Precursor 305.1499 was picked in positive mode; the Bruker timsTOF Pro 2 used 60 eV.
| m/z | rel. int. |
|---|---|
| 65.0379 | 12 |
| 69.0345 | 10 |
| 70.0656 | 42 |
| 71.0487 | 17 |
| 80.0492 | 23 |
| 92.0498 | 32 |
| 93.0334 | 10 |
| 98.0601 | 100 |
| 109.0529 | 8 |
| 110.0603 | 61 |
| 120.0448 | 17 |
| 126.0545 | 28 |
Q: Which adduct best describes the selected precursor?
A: [M+H]+
Q: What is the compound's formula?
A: C16H20N2O4
Q: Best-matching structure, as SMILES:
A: O=C1CC(C(=O)Nc2ccccc2OC2CCOC2)CCN1
Q: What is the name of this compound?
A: 2-oxo-N-[2-(oxolan-3-yloxy)phenyl]piperidine-4-carboxamide
